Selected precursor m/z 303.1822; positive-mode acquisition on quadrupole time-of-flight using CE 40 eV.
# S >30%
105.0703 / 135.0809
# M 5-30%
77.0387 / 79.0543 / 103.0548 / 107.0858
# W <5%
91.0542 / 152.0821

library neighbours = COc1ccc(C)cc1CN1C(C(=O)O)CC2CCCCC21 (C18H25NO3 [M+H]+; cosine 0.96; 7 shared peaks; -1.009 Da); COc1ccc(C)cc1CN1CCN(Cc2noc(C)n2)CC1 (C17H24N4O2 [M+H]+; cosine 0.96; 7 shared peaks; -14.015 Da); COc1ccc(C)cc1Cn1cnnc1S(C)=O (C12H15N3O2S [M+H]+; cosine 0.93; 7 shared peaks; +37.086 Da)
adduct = [M+H]+
candidate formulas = C16H22N4O2 (+2.1 ppm), C10H24F2N4O4 (-5.4 ppm), C11H22F4N4O (+6.5 ppm); 16 CHNOPSFCl formulas within 10 ppm
formula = C16H22N4O2
precursor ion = C16H23N4O2+
fragments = 135.0809 C9H11O+; 107.0858 C8H11+; 105.0703 C8H9+; 103.0548 C8H7+; 79.0543 C6H7+
diagnostic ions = 91.0542 = benzyl/tropylium; 77.0387 = phenyl
groups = methoxy; secondary amine; benzene ring
smiles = COc1ccc(C)cc1CNCC1CCOC1c1ncn[nH]1
